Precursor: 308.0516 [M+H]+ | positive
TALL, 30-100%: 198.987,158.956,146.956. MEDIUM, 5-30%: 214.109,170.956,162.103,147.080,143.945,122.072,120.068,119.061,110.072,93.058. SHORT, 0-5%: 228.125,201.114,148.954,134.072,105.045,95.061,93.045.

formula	C12H14BrN5
fragments	198.987 C7H8BrN2+; 162.103 C9H12N3+; 158.956 C4H4BrN2+; 146.956 C3H4BrN2+; 122.072 C6H8N3+; 120.068 C7H8N2+; 119.061 C7H7N2+; 110.072 C5H8N3+
groups	pyrazole, pyrimidine, aryl bromide
smiles	Cc1cnc(NCC2(n3cc(Br)cn3)CC2)nc1
instrument	Bruker timsTOF Pro 2
collision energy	40 eV
